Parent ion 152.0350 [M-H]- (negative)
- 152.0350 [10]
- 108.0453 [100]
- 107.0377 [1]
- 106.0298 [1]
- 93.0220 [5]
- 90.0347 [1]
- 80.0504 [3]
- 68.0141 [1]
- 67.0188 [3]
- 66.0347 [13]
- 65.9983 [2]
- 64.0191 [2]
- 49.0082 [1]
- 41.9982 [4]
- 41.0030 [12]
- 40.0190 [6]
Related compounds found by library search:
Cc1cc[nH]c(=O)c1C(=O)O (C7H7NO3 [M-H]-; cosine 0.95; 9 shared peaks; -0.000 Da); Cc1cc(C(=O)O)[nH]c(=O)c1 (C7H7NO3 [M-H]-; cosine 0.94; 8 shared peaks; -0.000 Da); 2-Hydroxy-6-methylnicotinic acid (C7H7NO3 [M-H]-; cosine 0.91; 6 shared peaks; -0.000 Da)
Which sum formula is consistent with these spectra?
C7H7NO3
Precursor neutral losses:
CO2 (carbon dioxide) to 108.0453
Characteristic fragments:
41.9982 = cyanate
SMILES:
Cc1cc(=O)[nH]cc1C(=O)O
Proposed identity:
4-methyl-6-oxo-1,6-dihydropyridine-3-carboxylic acid
Instrument:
Orbitrap ID-X, MSn scans merged into one pseudo-MS2
CE:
NCE 15/20/40/60 merged
